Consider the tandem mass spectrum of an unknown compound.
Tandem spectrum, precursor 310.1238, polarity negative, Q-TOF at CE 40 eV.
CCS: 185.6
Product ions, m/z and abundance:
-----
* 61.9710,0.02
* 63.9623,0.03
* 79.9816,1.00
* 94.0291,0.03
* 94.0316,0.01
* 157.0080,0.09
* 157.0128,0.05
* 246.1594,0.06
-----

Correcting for [M-H]-, the parent compound comes out at 310.1238 + 1.0073 = 311.1311 Da.
My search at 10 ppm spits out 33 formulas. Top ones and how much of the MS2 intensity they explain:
C11H22FN3O4S -1.4 ppm, 95%
C14H21N3O3S +2.3 ppm, 100%
C10H20F2N5O2P -3.8 ppm, 93%
C8H22N7O2PS +5.6 ppm, 100%
Candidate C14H21N3O3S preferred (+2.3 ppm, RDBE 6); candidates such as C8H22N7O2PS achieve the same coverage only with more heteroatom kinds.
Fragment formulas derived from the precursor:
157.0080 C5H5N2O2S-, loss of C9H15NO
79.9816 H2NO2S-, loss of C14H18N2O
Fragment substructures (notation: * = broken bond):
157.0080 *c1ccnc(S(N)(=O)=O)c1
79.9816 *S(N)(=O)=O
Structure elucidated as CC1(C)C(CNC(=O)c2ccnc(S(N)(=O)=O)c2)C1(C)C; its formula is C14H21N3O3S.
